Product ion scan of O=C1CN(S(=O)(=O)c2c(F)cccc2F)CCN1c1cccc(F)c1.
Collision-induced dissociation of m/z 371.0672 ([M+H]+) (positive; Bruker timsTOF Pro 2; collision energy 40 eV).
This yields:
strong (>30%): 193.078 [C10H10FN2O+] 166.091 [C9H11FN2+] 165.083 [C9H10FN2+] 150.072 148.056 138.072 [C8H9FN+] 136.056 [C8H7FN+] 124.056 [C7H7FN+]
